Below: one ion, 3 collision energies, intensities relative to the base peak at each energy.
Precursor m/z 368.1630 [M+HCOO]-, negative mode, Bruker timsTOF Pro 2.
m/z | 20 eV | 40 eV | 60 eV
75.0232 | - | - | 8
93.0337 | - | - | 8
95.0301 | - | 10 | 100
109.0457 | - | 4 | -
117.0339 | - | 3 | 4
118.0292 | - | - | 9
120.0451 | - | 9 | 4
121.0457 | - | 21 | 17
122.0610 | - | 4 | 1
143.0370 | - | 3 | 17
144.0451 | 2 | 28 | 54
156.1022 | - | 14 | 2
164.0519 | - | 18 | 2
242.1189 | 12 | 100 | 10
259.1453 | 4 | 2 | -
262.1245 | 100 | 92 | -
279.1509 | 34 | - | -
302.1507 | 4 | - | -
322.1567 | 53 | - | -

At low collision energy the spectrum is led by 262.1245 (C15H17FNO2-); at high energy, 95.0301 (C6H4F-) takes over.
Question: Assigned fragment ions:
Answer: 322.1567 C16H21FN3O3-, 279.1509 C15H20FN2O2-, 262.1245 C15H17FNO2-, 242.1189 C15H16NO2-, 164.0519 C9H7FNO-, 156.1022 C8H14NO2-, 144.0451 C9H6NO-, 121.0457 C8H6F-
Question: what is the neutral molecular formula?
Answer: C16H22FN3O3
Question: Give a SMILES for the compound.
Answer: C(=O)(CC(NC(N)=O)c1ccccc1F)NC(C)C1CCCO1
